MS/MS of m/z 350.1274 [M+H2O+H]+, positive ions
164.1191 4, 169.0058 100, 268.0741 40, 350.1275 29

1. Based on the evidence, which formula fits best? C15H17N5O2S
2. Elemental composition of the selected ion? C15H20N5O3S+
3. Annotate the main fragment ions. 169.0058 C6H5N2O2S+; 164.1191 C9H14N3+
4. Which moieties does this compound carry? amide, tertiary amine, thiophene, pyrimidine
5. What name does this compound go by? 2-(2-{5H,6H,7H,8H-pyrido[3,4-d]pyrimidin-7-yl}propanamido)thiophene-3-carboxamide
6. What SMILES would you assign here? c1csc(NC(=O)C(C)N2CCc3cncnc3C2)c1C(N)=O
7. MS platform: Bruker timsTOF Pro 2
8. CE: 20 eV
9. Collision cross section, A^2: 183.2
